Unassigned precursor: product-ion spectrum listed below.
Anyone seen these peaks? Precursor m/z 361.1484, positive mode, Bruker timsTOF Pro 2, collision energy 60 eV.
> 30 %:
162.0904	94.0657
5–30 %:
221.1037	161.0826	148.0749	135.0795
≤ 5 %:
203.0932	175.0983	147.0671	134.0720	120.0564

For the [M+H]+ case the neutral comes to 361.1484 - 1.0073 = 360.1411 Da.
Of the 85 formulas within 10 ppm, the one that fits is C18H18F2N4O2 (+3.7 ppm, RDBE 11).
Annotated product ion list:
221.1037 C10H13N4O2+, loss of C8H6F2
203.0932 C10H11N4O+, loss of C8H8F2O
175.0983 C9H11N4+, loss of C9H8F2O2
161.0826 C8H9N4+, loss of C10H10F2O2
Taken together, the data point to 1-(2,6-difluorophenyl)ethyl 3-{5,7-dimethyl-[1,2,4]triazolo[1,5-a]pyrimidin-6-yl}propanoate (C18H18F2N4O2; Cc1nc2ncnn2c(C)c1CCC(=O)OC(C)c1c(F)cccc1F).
Configuration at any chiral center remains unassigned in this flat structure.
